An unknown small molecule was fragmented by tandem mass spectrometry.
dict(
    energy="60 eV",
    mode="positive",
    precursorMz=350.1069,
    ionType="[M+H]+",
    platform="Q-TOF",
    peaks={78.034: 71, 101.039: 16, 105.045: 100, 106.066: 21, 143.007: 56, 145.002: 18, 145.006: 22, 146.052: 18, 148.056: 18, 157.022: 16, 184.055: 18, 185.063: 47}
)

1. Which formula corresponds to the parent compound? C17H17ClFN3O2
2. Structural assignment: CNC(=O)c1cc(N2CCOC(c3ccc(F)c(Cl)c3)C2)ccn1
